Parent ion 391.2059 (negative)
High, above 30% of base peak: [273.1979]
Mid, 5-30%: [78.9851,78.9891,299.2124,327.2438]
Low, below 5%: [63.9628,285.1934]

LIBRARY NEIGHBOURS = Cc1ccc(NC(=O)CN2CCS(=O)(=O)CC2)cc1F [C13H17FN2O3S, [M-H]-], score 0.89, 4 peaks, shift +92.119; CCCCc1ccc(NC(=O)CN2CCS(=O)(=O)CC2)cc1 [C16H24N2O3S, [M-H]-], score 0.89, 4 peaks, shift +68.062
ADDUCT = [M-H]-
CANDIDATE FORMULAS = C21H32N2O3S (-0.5 ppm), C16H33ClN6OS (+1.7 ppm), C11H28ClF3N10 (-1.9 ppm), C21H35ClF2S (+4.0 ppm), C21H32F4S (-7.4 ppm); 64 CHNOPSFCl formulas within 10 ppm
FORMULA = C21H32N2O3S
PRECURSOR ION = C21H31N2O3S-
GROUPS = amide; sulfone; tertiary amine; benzene ring
SMILES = CC(C)(C)c1ccc(C2(NC(=O)CN3CCS(=O)(=O)CC3)CCCC2)cc1
INSTRUMENT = Bruker timsTOF Pro 2
COLLISION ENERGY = 40 eV
CCS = 195.8
